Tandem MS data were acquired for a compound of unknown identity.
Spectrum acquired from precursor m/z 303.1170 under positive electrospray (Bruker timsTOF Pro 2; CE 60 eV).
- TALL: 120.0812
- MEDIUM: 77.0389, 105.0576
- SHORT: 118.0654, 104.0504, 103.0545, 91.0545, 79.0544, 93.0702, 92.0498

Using [M+H]+, the arithmetic 303.1170 - 1.0073 gives 302.1097 Da for M.
Elemental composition C16H18N2O2S (+2.7 ppm, RDBE 9), picked from 48 formulas within 10 ppm.
Product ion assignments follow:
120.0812 C8H10N+, loss of C8H9NO2S
118.0654 C8H8N+, loss of C8H11NO2S
105.0576 C7H7N+, loss of C9H12NO2S
104.0504 C7H6N+, loss of C9H13NO2S
103.0545 C8H7+, loss of C8H12N2O2S
77.0389 C6H5+, loss of C10H14N2O2S; phenyl
Compound: O=S(=O)(c1ccccc1)N1CCN(c2ccccc2)CC1; Formula: C16H18N2O2S
